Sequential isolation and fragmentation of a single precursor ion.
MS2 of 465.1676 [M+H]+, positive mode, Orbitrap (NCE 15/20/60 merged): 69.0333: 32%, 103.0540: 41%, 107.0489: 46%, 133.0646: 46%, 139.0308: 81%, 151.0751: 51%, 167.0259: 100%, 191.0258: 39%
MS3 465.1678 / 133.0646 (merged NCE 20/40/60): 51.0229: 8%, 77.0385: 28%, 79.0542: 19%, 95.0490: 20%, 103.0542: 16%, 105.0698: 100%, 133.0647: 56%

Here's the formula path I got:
C24H30ClO7+, minus C15H21ClO6 gives C9H9O+
- So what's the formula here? C24H29ClO7
- Molecule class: Benzenoids / Benzene and substituted derivatives
- Structural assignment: OCC1OC(c2ccc(Cl)c(Cc3ccc(OCCOC4CC4)cc3)c2)C(O)C(O)C1O
- Annotated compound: Bexagliflozin
